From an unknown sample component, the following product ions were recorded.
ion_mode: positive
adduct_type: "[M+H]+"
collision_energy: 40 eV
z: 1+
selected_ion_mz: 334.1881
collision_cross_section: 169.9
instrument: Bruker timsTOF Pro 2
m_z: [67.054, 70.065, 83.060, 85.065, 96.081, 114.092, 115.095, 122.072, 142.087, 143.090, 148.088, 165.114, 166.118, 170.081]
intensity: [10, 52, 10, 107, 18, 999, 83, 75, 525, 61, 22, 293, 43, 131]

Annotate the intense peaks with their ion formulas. 165.114 C8H13N4+; 142.087 C7H12NO2+; 114.092 C6H12NO+. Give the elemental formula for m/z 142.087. C7H12NO2+. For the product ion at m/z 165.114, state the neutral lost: C8H11NO3. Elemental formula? C16H23N5O3. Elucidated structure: O=C(CN1CCCCC(O)C1=O)N1CCN(c2cccnn2)CC1.
